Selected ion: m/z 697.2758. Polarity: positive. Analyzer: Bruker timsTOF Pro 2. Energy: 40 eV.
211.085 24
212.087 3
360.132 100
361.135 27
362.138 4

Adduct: [2M+Na]+
Formula: C19H19N3O3
Fragments: 360.132 C19H19N3NaO3+, 211.085 C11H12N2NaO+
Smiles: C(Cc1coc(-c2ccccc2)n1)NC(=O)Nc1ccccc1OC
